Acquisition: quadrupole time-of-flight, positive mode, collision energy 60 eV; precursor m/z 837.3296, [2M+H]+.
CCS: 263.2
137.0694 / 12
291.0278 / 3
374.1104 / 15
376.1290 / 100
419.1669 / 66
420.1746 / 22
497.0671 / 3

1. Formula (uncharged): C21H21F3N4O2
